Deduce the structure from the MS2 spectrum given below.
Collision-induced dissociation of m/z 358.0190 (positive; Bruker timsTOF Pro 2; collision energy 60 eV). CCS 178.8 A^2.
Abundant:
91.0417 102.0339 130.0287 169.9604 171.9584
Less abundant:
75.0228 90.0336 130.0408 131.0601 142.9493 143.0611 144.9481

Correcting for [M+H]+, the parent compound comes out at 358.0190 - 1.0073 = 357.0117 Da.
Elemental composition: C16H12BrN3O2, +1.2 ppm, RDBE 12.
Formulas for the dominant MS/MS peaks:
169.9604 C6H5BrN+, loss of C10H8N2O2
143.0611 C9H7N2+, loss of C7H6BrNO2
130.0287 C8H4NO+, loss of C8H9BrN2O
102.0339 C7H4N+, loss of C9H9BrN2O2
91.0417 C6H5N+, loss of C10H8BrN2O2
90.0336 C6H4N+, loss of C10H9BrN2O2
75.0228 C6H3+, loss of C10H10BrN3O2
What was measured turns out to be Cn1nc(C(=O)Nc2ccc(Br)cc2)c2ccccc2c1=O, i.e. C16H12BrN3O2.
